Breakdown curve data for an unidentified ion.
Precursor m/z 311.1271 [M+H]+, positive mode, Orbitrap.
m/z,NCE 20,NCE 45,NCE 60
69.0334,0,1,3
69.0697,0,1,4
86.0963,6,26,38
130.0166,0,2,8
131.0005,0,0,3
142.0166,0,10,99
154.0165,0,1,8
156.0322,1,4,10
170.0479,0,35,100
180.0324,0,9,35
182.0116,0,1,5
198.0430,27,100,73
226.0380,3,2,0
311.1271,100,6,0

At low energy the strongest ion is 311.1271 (C14H20ClN4O2+), but at high energy 170.0479 (C7H9ClN3+) outgrows it.
Question: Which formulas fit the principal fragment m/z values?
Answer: 198.0430 C8H9ClN3O+; 180.0324 C8H7ClN3+; 170.0479 C7H9ClN3+; 142.0166 C5H5ClN3+; 86.0963 C5H12N+
Question: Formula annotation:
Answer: C14H19ClN4O2
Question: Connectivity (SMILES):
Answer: O=C(C1CN(c2ncc(Cl)cn2)CCO1)N1CCCCC1
Question: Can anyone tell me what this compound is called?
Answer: 4-(5-chloropyrimidin-2-yl)-2-(piperidine-1-carbonyl)morpholine
